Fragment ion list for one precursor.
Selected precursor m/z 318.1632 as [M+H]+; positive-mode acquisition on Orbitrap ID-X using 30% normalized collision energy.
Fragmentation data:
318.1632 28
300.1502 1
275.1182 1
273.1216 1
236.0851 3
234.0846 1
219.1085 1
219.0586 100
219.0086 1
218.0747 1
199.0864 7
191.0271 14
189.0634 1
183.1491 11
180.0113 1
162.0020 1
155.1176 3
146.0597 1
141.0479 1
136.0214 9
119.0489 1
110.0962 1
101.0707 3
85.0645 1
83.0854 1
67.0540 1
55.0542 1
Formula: C17H23N3OS
Smiles: C1CCCCC1NCCCNC(=O)c1nc2ccccc2s1
